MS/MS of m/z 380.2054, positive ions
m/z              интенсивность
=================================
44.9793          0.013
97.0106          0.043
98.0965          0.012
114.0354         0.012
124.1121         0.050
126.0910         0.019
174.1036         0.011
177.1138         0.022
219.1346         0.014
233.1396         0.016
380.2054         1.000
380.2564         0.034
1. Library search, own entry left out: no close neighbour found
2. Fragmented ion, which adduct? [M+Na]+
3. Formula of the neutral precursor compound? C19H27N5O2
4. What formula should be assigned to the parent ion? C19H27N5NaO2+
5. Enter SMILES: CC(C(=O)N1CCC(COc2ccc(C(C)(C)C)nn2)C1)n1cccn1
6. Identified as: 1-(3-{[(6-tert-butylpyridazin-3-yl)oxy]methyl}pyrrolidin-1-yl)-2-(1H-pyrazol-1-yl)propan-1-one
7. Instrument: Orbitrap ID-X, MSn scans merged into one pseudo-MS2
8. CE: merged NCE 20/40/45/60
